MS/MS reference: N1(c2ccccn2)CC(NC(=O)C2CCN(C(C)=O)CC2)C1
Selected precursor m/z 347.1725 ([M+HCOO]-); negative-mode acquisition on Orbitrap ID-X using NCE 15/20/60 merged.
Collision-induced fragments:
# DOMINANT (over 30%)
44.9977 301.1671
# INTERMEDIATE (5 to 30%)
58.0292 [C2H4NO-] 93.0452 [C5H5N2-] 127.0869 [C6H11N2O-] 153.1025 [C8H13N2O-] 259.1559 [C14H19N4O-]
# MINOR (up to 5%)
41.9980 [CNO-] 126.0918 [C7H12NO-]
